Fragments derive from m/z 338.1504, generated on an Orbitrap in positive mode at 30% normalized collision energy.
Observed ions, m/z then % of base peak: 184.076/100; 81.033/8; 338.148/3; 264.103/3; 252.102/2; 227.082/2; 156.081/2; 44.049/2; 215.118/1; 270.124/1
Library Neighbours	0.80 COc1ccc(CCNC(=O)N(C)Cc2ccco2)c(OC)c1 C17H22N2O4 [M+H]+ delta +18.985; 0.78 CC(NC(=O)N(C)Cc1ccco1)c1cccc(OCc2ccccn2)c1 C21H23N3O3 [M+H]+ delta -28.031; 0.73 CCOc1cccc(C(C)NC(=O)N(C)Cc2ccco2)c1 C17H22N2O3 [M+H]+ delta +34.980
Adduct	[M+H]+
Neutral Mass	337.1426
Formula	C19H19N3O3
Fragments	184.076 C12H10NO+; 81.033 C5H5O+
Rdbe	12
Smiles	CN(Cc1cccnc1Oc1ccccc1)C(=O)NCc1ccco1
Name	3-[(FURAN-2-YL)METHYL]-1-METHYL-1-[(2-PHENOXYPYRIDIN-3-YL)METHYL]UREA
